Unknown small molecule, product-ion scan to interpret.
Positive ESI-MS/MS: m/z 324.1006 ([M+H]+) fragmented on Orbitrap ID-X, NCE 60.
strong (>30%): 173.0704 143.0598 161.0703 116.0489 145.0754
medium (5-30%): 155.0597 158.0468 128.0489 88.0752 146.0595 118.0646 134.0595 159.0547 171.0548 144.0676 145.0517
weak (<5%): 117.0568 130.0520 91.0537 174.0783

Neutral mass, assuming [M+H]+: 324.1006 - 1.0073 = 323.0933 Da.
Of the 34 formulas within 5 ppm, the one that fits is C14H17N3O4S (-2.0 ppm, RDBE 8).
Fragment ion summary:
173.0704 C10H9N2O+, loss of C4H9NO3S
161.0703 C9H9N2O+, loss of C5H9NO3S
155.0597 C10H7N2+, loss of C4H11NO4S
146.0595 C9H8NO+, loss of C5H10N2O3S
145.0754 C9H9N2+, loss of C5H9NO4S
143.0598 C9H7N2+, loss of C5H11NO4S
118.0646 C8H8N+, loss of C6H10N2O4S
116.0489 C8H6N+, loss of C6H12N2O4S
88.0752 C4H10NO+, loss of C10H8N2O3S
For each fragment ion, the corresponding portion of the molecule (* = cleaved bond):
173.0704 *Nc1cccc2ccc(OC)nc12
161.0703 *Nc1cccc2ccc(O*)nc12
146.0595 *Oc1ccc2cccc(*)c2n1
145.0754 *Nc1cccc2ccc(*)nc12
What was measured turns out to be O=S(=O)(Nc1cccc2ccc(OC)nc12)N1CCOCC1, i.e. C14H17N3O4S.
